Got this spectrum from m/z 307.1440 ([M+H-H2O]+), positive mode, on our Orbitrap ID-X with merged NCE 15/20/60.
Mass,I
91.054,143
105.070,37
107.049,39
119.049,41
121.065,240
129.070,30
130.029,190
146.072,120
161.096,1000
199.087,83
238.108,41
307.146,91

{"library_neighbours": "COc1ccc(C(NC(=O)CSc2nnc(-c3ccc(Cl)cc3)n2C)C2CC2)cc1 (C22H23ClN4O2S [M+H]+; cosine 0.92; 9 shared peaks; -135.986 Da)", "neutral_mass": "324.1474", "formula": "C19H20N2O3", "groups": "amide, alcohol, methoxy, nitrile, benzene ring", "smiles": "COc1ccc(CC(C)(O)CNC(=O)c2cccc(C#N)c2)cc1"}
